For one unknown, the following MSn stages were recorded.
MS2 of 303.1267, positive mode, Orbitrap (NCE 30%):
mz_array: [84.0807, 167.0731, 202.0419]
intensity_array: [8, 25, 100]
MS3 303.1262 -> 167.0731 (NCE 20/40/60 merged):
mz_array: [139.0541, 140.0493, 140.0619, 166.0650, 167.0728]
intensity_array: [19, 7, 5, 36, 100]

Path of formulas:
C17H20ClN2O+ -(C5H11ClNO)-> C12H9N+
Q: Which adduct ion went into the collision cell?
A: [M+H]+
Q: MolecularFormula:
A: C17H19ClN2O
Q: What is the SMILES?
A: Clc1ccc(C(OC2CCNCC2)c2ccccn2)cc1
